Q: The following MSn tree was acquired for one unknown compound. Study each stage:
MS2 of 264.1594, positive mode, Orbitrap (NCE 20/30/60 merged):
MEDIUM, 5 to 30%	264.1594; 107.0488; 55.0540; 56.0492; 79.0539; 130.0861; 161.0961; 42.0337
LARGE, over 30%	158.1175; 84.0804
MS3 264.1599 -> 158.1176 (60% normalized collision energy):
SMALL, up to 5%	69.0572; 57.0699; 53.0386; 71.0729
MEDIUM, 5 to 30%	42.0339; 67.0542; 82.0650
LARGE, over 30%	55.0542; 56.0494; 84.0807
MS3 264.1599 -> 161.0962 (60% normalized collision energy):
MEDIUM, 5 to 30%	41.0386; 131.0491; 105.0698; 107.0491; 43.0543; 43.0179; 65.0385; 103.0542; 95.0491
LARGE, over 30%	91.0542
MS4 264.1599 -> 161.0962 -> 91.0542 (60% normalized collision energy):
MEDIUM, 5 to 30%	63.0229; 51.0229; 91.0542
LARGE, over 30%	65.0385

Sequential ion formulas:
C15H22NO3+ -(C7H6O)-> C8H16NO2+
C15H22NO3+ -(C4H9NO2)-> C11H13O+ -(C4H6O)-> C7H7+
Question: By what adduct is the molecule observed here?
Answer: [M+H]+
Question: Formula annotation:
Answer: C15H21NO3
Question: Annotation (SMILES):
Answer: N1(CC(=O)OCC)Cc2ccccc2OC(C)(C)C1
